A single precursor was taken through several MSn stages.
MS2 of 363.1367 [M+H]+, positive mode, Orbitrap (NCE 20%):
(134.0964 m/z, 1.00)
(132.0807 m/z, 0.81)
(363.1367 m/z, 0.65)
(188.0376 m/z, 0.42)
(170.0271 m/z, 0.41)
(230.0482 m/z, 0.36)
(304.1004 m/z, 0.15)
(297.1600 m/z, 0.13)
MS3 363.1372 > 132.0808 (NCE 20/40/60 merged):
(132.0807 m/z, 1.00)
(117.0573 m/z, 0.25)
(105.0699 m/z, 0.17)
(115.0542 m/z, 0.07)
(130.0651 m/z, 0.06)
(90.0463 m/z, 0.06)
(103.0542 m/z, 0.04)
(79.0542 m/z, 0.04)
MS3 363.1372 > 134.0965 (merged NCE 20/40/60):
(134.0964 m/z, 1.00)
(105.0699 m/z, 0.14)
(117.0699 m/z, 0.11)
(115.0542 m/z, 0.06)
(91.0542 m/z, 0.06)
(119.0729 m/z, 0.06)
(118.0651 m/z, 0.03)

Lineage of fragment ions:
C18H23N2O4S+ -(C9H13NO4S)-> C9H10N+
C18H23N2O4S+ -(C9H11NO4S)-> C9H12N+
Q: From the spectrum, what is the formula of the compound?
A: C18H22N2O4S
Q: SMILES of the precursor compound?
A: CC(=O)N1CC2(C1)C(C(=O)N1CCc3ccccc3C1)CCS2(=O)=O
